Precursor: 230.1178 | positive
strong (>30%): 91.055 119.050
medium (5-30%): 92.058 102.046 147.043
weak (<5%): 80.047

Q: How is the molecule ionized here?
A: [M+H-NH3]+
Q: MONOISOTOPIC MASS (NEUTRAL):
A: 246.1368
Q: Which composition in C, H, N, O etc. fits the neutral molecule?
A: C14H18N2O2
Q: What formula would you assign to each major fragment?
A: 147.043 C9H7O2+, 119.050 C8H7O+, 91.055 C7H7+
Q: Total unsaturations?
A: 7
Q: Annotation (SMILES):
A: NC1CCN(C(=O)C2Cc3ccccc3O2)CC1
Q: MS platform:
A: Bruker timsTOF Pro 2
Q: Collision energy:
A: 40 eV
Q: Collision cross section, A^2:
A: 149.4
